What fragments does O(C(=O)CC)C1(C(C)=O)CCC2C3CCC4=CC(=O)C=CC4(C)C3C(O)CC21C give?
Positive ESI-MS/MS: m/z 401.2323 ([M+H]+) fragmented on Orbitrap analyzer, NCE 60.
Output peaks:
81.0697 46 C6H9+
121.0646 59 C8H9O+
147.0803 53 C10H11O+
171.0804 100 C12H11O+
